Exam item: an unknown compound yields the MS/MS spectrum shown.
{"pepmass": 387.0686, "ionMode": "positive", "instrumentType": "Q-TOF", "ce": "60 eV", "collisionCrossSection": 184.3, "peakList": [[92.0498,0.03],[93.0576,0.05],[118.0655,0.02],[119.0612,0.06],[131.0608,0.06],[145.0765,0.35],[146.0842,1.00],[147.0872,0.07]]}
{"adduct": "[M+H]+", "formula": "C18H15ClN4O2S", "smiles": "S(=O)(Cc1cn2cccc(C)c2n1)Cc1noc(-c2ccc(Cl)cc2)n1", "name": "5-(4-chlorophenyl)-3-[({8-methylimidazo[1,2-a]pyridin-2-yl}methanesulfinyl)methyl]-1,2,4-oxadiazole"}
